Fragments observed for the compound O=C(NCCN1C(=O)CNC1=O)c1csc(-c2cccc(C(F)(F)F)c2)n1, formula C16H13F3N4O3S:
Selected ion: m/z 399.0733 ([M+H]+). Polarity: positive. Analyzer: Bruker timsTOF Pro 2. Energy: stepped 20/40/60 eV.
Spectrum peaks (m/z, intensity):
**+++ 30-100%** 256.005 [C11H5F3NOS+], 399.074 [C16H14F3N4O3S+], 127.050 [C5H7N2O2+]
**++ 5-30%** 228.009, 99.055 [C4H7N2O+], 274.015, 184.037
**+ 0-5%** 208.003, 381.063 [C16H12F3N4O2S+], 299.046 [C13H10F3N2OS+], 255.021
